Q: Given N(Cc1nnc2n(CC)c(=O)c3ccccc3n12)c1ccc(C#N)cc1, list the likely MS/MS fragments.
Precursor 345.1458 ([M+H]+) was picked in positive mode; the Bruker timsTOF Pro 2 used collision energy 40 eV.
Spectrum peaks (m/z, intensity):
mid, 5-30%: [171.056, 155.061, 131.061 [C8H7N2+], 130.029]
high, 30-100%: [227.094 [C12H11N4O+], 199.062 [C10H7N4O+], 187.062 [C9H7N4O+], 144.045]
CCS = 188.3
